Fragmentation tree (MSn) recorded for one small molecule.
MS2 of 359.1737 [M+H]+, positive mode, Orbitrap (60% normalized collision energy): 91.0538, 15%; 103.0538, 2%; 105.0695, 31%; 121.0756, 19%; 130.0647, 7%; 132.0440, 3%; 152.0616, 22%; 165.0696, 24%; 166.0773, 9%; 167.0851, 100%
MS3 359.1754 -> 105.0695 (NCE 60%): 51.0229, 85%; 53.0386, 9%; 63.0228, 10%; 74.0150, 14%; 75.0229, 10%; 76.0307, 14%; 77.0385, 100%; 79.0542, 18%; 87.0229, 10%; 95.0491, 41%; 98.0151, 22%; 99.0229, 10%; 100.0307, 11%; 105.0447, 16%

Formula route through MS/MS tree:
C23H23N2O2+ -(C15H14N2O2)-> C8H9+
Proposed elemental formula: C23H22N2O2. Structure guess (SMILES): O=C(CCc1ccccc1)NNC(=O)C(c1ccccc1)c1ccccc1.
